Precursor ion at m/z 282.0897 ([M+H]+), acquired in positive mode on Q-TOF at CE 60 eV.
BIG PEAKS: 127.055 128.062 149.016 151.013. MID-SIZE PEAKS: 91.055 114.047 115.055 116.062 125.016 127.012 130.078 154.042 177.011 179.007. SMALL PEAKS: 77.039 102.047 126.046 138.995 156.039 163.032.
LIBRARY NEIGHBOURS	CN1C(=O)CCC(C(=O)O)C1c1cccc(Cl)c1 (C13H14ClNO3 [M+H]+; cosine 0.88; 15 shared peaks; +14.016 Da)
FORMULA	C14H16ClNO3
FRAGMENTS	149.016 C9H6Cl+, 128.062 C10H8+, 127.055 C10H7+
RDBE	7
SMILES	COC(=O)C1CCC(=O)N(C)C1c1cccc(Cl)c1
NAME	methyl 2-(3-chlorophenyl)-1-methyl-6-oxopiperidine-3-carboxylate
